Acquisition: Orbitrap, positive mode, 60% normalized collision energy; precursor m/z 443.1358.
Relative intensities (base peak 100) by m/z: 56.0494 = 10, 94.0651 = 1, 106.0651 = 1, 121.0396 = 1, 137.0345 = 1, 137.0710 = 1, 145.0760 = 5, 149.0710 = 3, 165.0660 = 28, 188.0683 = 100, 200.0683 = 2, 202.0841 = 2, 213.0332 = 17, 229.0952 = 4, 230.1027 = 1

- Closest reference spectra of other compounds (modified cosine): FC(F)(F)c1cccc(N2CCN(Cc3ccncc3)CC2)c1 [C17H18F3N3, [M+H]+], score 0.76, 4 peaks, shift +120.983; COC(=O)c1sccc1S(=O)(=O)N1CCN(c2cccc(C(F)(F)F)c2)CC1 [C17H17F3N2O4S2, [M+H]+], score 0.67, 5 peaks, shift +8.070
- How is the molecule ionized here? [M+H]+
- So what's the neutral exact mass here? 442.1286
- Suggest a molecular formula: C19H21F3N4O3S
- Which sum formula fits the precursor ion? C19H22F3N4O3S+
- Structure, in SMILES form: O=C1NCCCn2cc(S(=O)(=O)N3CCN(c4cccc(C(F)(F)F)c4)CC3)cc21
- Assigned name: 8-({4-[3-(TRIFLUOROMETHYL)PHENYL]PIPERAZIN-1-YL}SULFONYL)-1H,2H,3H,4H,5H-PYRROLO[1,2-A][1,4]DIAZEPIN-1-ONE
